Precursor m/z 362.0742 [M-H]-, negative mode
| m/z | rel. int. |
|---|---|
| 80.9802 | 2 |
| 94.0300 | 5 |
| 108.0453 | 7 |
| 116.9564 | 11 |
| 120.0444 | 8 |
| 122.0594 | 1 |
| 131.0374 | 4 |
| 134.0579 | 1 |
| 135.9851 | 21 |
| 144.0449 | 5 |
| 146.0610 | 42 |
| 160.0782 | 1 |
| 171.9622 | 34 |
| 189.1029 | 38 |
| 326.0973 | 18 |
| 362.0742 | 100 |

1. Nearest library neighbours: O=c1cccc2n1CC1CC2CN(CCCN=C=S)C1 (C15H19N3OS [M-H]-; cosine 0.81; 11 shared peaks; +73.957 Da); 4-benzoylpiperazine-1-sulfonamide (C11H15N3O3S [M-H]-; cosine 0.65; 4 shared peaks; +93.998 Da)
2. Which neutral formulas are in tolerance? C17H18ClN3O2S (+1.8 ppm), C14H16ClF2N3O4 (+4.8 ppm), C9H19ClFN5O5S (+9.7 ppm); 114 CHNOPSFCl formulas within 10 ppm
3. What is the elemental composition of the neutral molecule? C17H18ClN3O2S
4. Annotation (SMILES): O=C(NCc1ccc(Cl)s1)N1CC2CC(C1)c1cccc(=O)n1C2
5. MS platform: Bruker timsTOF Pro 2
6. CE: 20/40/60 eV combined
7. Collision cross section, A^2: 185.2
